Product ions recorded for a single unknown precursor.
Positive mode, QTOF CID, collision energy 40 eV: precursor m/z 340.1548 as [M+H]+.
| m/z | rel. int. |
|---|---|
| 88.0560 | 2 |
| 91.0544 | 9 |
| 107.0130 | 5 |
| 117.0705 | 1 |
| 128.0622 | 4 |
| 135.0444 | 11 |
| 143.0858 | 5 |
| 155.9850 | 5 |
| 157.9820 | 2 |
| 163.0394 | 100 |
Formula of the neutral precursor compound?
C20H21NO4
Compound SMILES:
O=C(c1ccc2c(c1)OCCO2)N1CC(O)C(Cc2ccccc2)C1
